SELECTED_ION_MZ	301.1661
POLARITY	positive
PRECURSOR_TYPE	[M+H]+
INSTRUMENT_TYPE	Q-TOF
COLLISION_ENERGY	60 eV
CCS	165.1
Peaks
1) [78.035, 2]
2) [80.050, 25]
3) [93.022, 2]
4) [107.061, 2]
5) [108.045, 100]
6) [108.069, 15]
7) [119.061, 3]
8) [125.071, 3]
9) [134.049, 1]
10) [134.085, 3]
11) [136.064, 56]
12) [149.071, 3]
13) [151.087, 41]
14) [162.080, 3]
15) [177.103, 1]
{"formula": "C16H20N4O2", "smiles": "O(C)c1ccc(N2CCN(C(=O)c3c[nH]cc3C)CC2)nc1"}
